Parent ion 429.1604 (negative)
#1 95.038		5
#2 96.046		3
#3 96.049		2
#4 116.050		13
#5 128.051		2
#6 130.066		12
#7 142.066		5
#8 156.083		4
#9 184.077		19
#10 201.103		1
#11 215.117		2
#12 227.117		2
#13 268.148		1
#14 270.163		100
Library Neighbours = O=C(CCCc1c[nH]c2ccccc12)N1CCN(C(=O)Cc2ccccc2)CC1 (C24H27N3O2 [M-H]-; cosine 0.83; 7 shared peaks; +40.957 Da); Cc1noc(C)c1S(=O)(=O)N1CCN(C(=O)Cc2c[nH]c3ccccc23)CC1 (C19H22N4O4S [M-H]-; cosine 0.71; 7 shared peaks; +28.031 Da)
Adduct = [M-H]-
Neutral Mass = 430.1675
Formula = C21H26N4O4S
Smiles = Cc1noc(C)c1S(=O)(=O)N1CCN(C(=O)CCCc2c[nH]c3ccccc23)CC1
Instrument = Bruker timsTOF Pro 2
Collision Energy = 60 eV
Ccs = 191.6
